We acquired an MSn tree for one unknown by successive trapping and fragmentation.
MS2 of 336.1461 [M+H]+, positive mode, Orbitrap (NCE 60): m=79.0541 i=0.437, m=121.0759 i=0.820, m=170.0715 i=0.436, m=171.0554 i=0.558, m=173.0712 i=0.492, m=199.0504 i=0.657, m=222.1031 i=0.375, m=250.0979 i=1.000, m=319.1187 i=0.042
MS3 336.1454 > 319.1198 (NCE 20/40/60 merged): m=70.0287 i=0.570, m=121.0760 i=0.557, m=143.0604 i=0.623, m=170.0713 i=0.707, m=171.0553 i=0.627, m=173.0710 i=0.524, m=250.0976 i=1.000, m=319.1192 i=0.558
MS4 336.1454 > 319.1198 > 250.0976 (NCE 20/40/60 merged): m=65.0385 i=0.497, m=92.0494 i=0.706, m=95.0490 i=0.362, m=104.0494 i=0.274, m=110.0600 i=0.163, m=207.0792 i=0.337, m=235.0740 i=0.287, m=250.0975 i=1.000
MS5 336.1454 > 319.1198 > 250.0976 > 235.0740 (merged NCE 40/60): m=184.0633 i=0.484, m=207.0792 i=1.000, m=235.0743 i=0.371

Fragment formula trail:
C18H18N5O2+ -(H3N)-> C18H15N4O2+
1. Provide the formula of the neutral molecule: C18H17N5O2
2. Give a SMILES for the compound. Cc1ccc(O)cc1Nc1ccnc(Nc2cccc(C(N)=O)c2)n1
3. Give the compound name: Lck inhibitor 2
